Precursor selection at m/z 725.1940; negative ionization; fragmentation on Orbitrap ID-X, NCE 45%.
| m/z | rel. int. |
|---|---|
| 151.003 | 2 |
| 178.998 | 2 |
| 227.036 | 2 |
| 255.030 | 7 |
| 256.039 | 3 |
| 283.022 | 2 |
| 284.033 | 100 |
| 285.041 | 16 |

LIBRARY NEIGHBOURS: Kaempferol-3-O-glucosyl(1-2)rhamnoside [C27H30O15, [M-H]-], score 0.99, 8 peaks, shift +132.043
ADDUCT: [M-H]-
FORMULA: C32H38O19
PRECURSOR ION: C32H37O19-
FRAGMENTS: 285.041 C15H9O6-; 284.033 C15H8O6-; 255.030 C14H7O5-
RDBE: 14
CLASS: Phenylpropanoids and polyketides > Flavonoids
NP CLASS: Shikimates and Phenylpropanoids; Flavonoids
SMILES: CC1OC(OCC2OC(Oc3c(-c4ccc(O)cc4)oc4cc(O)cc(O)c4c3=O)C(OC3OCC(O)C(O)C3O)C(O)C2O)C(O)C(O)C1O
NAME: Camelliaside B
